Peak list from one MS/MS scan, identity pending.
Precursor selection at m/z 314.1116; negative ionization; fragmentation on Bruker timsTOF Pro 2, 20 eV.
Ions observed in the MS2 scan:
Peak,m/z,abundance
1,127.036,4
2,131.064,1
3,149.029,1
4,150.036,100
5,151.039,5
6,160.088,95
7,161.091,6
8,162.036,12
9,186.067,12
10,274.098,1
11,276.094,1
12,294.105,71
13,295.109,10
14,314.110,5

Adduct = [M-H]-
Precursor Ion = C17H14F2N3O-
Fragments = 294.105 C17H13FN3O-; 160.088 C9H10N3-; 150.036 C8H5FNO-
Neutral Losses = FH (hydrogen fluoride) to 294.105
Formula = C17H15F2N3O
Groups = amide, benzene ring, imidazole, aryl fluoride
Smiles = Cc1ccc2[nH]c(CNC(=O)Cc3c(F)cccc3F)nc2c1
